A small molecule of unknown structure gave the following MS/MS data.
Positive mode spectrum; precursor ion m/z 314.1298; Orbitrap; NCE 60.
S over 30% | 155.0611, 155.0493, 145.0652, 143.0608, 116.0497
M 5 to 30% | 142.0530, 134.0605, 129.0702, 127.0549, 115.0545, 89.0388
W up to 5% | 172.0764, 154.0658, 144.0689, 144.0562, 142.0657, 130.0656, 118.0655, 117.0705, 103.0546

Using [M+H]+, the arithmetic 314.1298 - 1.0073 gives 313.1225 Da for M.
20 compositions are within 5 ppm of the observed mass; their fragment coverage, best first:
C17H16FN3O2 -0.4 ppm, 100%
C20H15N3O +3.2 ppm, 100%
C10H13F2N9O +4.5 ppm, 100%
C8H18F2N7O2P -0.8 ppm, 79%
C14H17F2N3O3 -4.1 ppm, 65%
Rather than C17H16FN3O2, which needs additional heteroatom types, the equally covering C20H15N3O is selected (+3.2 ppm, RDBE 15).
Interpreting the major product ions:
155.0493 C11H7O+, loss of C9H9N3
143.0608 C9H7N2+, loss of C11H9NO
142.0530 C9H6N2+, loss of C11H10NO
129.0702 C10H9+, loss of C10H7N3O
116.0497 C8H6N+, loss of C12H10N2O
Putative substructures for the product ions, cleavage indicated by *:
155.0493 *C(=O)c1cccc2ccccc12
143.0608 *N=Cc1c[nH]c2ccccc12
142.0530 *N=Cc1c[nH]c2ccccc12
129.0702 *c1cccc2ccccc12
Verdict: O=C(NN=Cc1c[nH]c2ccccc12)c1cccc2ccccc12 (formula C20H15N3O).
